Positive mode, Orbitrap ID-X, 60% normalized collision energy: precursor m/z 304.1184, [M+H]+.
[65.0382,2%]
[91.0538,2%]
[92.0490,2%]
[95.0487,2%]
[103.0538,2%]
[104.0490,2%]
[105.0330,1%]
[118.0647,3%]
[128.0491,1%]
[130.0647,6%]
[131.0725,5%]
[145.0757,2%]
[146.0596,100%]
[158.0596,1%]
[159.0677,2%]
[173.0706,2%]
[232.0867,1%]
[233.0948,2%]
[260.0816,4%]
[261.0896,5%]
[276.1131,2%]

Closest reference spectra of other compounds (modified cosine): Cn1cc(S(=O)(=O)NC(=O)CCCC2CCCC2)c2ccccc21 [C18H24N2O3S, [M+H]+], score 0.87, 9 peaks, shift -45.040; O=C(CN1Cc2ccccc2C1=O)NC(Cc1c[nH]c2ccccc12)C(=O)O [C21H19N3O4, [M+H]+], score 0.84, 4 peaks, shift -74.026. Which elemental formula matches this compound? C17H13N5O. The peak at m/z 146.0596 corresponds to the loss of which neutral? C8H6N4. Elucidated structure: Cn1cc(-c2nnnn2-c2ccccc2)c(=O)c2ccccc21.
